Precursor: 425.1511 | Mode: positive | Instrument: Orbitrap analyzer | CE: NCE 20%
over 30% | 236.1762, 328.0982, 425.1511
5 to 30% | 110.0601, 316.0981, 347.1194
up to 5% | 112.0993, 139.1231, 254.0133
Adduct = [M+H]+
Formula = C20H26Cl2N4O2
Smiles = Cc1nc(CN2CCCN(C(C)C(=O)Nc3cccc(Cl)c3Cl)CC2)oc1C
